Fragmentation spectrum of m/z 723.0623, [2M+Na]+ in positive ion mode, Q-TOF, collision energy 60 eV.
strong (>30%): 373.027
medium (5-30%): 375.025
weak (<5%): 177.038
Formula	C13H13F3N2O2S2
